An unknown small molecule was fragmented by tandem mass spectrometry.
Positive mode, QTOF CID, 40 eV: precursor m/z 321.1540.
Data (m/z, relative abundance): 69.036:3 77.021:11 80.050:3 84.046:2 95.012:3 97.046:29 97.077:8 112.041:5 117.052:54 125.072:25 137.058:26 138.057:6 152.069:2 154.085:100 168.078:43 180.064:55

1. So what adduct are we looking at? [M+H]+
2. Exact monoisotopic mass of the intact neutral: 320.1460
3. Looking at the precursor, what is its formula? C13H20F3N4O2+
4. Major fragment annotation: 180.064 C7H9F3NO+, 168.078 C7H10N3O2+, 154.085 C6H11F3N+, 137.058 C6H8F3+, 117.052 C6H7F2+
5. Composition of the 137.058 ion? C6H8F3+
6. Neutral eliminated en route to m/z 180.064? C6H11N3O
7. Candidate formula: C13H19F3N4O2
8. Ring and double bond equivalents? 5
9. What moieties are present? urea; piperidine; trifluoromethyl
10. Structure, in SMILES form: O=C(NCCCc1nc(C)no1)N1CCCC(C(F)(F)F)C1
